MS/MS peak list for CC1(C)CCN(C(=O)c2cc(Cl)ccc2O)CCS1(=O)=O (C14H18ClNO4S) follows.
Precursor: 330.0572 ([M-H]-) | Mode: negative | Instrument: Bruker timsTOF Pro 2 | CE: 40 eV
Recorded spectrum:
masses: [238.0649,90.9864,126.9957,170.0015,196.0175,183.0091,63.9636]
heights: [100,36,28,24,20,5,4]
assignment: ["C12H13ClNO2-","C2H3O2S-","C6H4ClO-","C7H5ClNO2-","C9H7ClNO2-",null,"O2S-"]
